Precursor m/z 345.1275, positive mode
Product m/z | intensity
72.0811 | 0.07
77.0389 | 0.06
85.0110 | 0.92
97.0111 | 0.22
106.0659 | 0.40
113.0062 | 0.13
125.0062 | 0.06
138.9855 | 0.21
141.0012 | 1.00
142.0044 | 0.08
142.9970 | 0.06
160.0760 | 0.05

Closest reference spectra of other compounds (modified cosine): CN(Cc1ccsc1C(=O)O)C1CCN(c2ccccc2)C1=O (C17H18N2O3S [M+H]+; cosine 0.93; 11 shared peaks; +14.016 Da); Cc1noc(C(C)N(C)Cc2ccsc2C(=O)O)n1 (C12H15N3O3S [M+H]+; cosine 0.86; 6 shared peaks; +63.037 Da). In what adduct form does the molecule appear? [M+H]+. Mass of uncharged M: 344.1195. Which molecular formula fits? C18H20N2O3S. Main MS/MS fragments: 141.0012 C6H5O2S+, 138.9855 C6H3O2S+, 106.0659 C7H8N+, 97.0111 C5H5S+, 85.0110 C4H5S+. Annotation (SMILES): CCN(Cc1ccsc1C(=O)O)C1CCN(c2ccccc2)C1=O. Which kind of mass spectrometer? Bruker timsTOF Pro 2. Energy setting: 60 eV. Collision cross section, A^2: 179.3.
